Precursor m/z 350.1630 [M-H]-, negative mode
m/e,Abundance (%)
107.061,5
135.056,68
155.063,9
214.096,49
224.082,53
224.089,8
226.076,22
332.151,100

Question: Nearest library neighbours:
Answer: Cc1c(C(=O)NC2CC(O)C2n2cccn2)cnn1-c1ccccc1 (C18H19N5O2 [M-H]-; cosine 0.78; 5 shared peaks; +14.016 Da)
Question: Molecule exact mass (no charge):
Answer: 351.1695
Question: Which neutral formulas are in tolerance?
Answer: C19H21N5O2 (+2.1 ppm), C11H25F4N5OS (-3.8 ppm), C14H27FN3O4P (-5.8 ppm), C17H31Cl2NO2 (-8.3 ppm), C16H22F5N3 (-8.9 ppm); 40 CHNOPSFCl formulas within 10 ppm
Question: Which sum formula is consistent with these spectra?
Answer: C19H21N5O2
Question: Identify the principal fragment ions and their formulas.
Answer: 226.076 C11H8N5O-, 155.063 C10H7N2-, 107.061 C6H7N2-
Question: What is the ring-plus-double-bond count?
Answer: 12
Question: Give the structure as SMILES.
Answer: Cc1c(C(=O)NC2CC(O)C2n2cccn2)cnn1Cc1ccccc1
Question: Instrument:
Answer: Bruker timsTOF Pro 2
Question: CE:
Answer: 20/40 eV combined
Question: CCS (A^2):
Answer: 188.8
